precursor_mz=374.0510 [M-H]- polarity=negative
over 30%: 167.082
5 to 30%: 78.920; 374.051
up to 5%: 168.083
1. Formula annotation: C17H18BrN3O2
2. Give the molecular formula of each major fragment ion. 167.082 C8H11N2O2-; 78.920 Br-
3. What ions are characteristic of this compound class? 78.920 = bromide
4. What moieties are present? amide, benzene ring, pyridine, aryl bromide
5. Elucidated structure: CNC(=O)C1(NC(=O)c2nc3ccccc3cc2Br)CCCC1
6. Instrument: Bruker timsTOF Pro 2
7. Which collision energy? 20 eV
8. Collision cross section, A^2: 181.6
